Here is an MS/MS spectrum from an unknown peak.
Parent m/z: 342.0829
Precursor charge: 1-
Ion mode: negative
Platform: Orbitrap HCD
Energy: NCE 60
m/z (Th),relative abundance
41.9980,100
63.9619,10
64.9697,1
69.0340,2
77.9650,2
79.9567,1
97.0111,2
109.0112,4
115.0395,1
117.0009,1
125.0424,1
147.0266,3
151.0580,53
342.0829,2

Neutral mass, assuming [M-H]-: 342.0829 + 1.0073 = 343.0902 Da.
41 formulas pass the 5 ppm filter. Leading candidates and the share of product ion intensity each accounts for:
C9H22N5O3PS2 0.0 ppm, 99%
C12H19F2NO6S +0.2 ppm, 99%
C15H21NO4S2 -3.0 ppm, 100%
C15H18FNO5S +3.5 ppm, 100%
C13H15F2N5O2S -3.7 ppm, 99%
Equal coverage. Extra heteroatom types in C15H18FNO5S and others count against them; C15H21NO4S2 stands (-3.0 ppm, RDBE 6).
Annotated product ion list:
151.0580 C9H11S-, loss of C6H9NO4S
109.0112 C6H5S-, loss of C9H15NO4S
63.9619 O2S-, loss of C15H20NO2S
41.9980 CNO-, loss of C14H20O3S2; cyanate
Structure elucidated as CC1CCc2sc(C(=O)NS(=O)(=O)CC3CCCO3)cc2C1; its formula is C15H21NO4S2.
